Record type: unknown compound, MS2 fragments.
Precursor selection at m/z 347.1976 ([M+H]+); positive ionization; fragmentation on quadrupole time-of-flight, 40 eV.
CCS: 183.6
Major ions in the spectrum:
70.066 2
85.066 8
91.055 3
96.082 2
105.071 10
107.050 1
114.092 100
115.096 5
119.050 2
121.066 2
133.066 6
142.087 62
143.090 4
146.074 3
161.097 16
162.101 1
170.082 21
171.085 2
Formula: C19H26N2O4
What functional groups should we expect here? amide, lactam, alcohol, methoxy, benzene ring
Output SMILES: COc1ccccc1C1(CNC(=O)CN2CCCCC(O)C2=O)CC1
